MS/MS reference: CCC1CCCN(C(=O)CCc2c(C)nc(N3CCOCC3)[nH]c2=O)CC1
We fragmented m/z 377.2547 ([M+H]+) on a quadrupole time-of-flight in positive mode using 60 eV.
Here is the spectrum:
peak_mz | 96.045 | 110.061 | 164.083 | 178.098 | 208.109 | 222.125
relative abundance | 9 | 2 | 5 | 6 | 100 | 5
label | C5H6NO+ | C6H8NO+ | C8H10N3O+ | C9H12N3O+ | C10H14N3O2+ | C11H16N3O2+
